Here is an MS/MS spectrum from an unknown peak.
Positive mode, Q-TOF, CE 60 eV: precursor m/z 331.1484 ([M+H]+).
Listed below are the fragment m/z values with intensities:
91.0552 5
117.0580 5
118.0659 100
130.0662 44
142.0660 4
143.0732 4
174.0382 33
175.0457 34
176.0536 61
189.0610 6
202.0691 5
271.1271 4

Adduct [M+H]+ -> M = 331.1484 - 1.0073 = 330.1411 Da
59 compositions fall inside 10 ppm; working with C18H22N2O2S (+2.8 ppm; RDBE 9).
Fragment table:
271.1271 C16H19N2S+, loss of C2H4O2
189.0610 C11H11NS+, loss of C7H12NO2
176.0536 C10H10NS+, loss of C8H13NO2
175.0457 C10H9NS+, loss of C8H14NO2
174.0382 C10H8NS+, loss of C8H15NO2
Substructures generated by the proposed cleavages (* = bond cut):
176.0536 *c1ccc(-c2ccncc2C)s1
175.0457 *c1ccc(-c2ccncc2C)s1
174.0382 *c1ccc(-c2ccncc2C)s1
We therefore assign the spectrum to COCC1CCCCN1C(=O)c1ccc(-c2ccncc2C)s1, a compound of formula C18H22N2O2S.
Spatial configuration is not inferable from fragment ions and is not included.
